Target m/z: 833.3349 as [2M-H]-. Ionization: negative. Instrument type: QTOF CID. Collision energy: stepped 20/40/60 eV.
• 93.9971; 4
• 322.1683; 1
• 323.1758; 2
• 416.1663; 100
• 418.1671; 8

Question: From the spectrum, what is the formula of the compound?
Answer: C21H27N3O4S
Question: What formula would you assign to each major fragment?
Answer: 93.9971 CH4NO2S-
Question: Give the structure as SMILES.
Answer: C1CN(C)CCC12CN(C(=O)c1cc(S(=O)(=O)NC)oc1C)Cc1ccccc12
